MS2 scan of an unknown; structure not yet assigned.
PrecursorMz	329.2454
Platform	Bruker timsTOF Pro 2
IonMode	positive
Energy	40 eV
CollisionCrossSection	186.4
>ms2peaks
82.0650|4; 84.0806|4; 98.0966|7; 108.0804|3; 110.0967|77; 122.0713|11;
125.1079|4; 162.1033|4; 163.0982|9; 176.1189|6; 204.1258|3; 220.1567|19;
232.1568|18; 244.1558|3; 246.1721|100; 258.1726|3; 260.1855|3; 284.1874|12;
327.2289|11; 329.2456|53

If [M+H]+ is correct, the neutral compound is 329.2454 - 1.0073 = 328.2381 Da.
There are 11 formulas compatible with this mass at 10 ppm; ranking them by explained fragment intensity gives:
C18H28N6 +1.8 ppm, 99%
C17H32N2O4 +5.8 ppm, 86%
C17H33ClN4 -3.8 ppm, 48%
C15H29FN6O -1.7 ppm, 41%
Fragment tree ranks C18H28N6 first (+1.8 ppm, RDBE 8).
So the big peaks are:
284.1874 C16H22N5+, loss of C2H7N
246.1721 C13H20N5+, loss of C5H9N
232.1568 C12H18N5+, loss of C6H11N
220.1567 C11H18N5+, loss of C7H11N
110.0967 C7H12N+, loss of C11H17N5
Formula C18H28N6 - structure C1CCC2CN(c3cc(N4CCN5CCCC5C4)ncn3)CCN12.
